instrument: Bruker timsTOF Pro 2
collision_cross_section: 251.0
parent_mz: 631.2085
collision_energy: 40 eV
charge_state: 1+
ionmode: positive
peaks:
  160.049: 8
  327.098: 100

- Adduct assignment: [2M+Na]+
- Which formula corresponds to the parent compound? C15H17ClN4O
- Fragment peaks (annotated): 327.098 C15H17ClN4NaO+; 160.049 C6H7N3NaO+
- Identify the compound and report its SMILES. Cc1cc(NC(=O)N2CCc3ccc(Cl)cc3C2)nn1C
